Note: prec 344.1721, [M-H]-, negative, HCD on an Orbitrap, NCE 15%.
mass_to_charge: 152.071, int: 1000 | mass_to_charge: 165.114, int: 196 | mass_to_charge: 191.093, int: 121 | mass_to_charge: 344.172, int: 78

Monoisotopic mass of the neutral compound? 345.1801. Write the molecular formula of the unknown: C17H23N5O3. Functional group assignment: methoxy; urea; benzene ring; pyrimidine. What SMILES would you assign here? COc1cc(NC(=O)Nc2c(C)nc(N(C)C)nc2C)cc(OC)c1.
